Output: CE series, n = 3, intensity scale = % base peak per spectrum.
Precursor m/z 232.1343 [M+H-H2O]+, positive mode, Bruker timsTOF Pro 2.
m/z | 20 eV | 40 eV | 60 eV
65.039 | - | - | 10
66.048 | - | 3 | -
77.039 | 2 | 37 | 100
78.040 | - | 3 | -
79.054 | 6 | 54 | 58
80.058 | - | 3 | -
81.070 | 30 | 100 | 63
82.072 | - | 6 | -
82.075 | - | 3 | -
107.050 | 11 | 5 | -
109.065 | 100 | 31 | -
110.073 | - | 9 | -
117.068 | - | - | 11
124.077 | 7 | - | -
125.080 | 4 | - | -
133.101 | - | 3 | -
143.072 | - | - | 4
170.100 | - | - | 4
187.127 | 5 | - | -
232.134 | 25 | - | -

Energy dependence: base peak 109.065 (C7H9O+) at low CE -> 77.039 (C6H5+) at high CE.
- Assign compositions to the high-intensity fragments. 109.065 C7H9O+, 107.050 C7H7O+, 81.070 C6H9+, 79.054 C6H7+, 77.039 C6H5+, 65.039 C5H5+
- Neutral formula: C14H19NO3
- Deduced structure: C1CCC2(C(=O)NC3CC3C3CC3C(=O)O)CC12
